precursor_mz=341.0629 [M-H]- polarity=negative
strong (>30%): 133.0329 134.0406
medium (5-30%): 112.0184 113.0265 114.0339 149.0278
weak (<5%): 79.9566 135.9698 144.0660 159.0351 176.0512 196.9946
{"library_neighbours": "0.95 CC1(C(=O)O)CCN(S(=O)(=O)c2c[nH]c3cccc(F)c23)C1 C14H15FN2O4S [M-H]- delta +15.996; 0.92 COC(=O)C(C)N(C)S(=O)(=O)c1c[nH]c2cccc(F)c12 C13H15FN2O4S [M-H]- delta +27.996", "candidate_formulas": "C9H10F4N6O4 (+0.6 ppm), C20H8F2N4 (-4.5 ppm), C14H15FN2O5S (+4.7 ppm), C8H16Cl2N8O3 (-6.0 ppm), C14H18F4OS2 (-9.8 ppm); 113 CHNOPSFCl formulas within 10 ppm", "formula": "C14H15FN2O5S", "rdbe": "8", "name": "2-{4-[(4-fluoro-1H-indol-3-yl)sulfonyl]morpholin-3-yl}acetic acid", "smiles": "O=C(O)CC1COCCN1S(=O)(=O)c1c[nH]c2cccc(F)c12", "instrument": "Bruker timsTOF Pro 2", "collision_energy": "60 eV", "ccs": "164.9"}
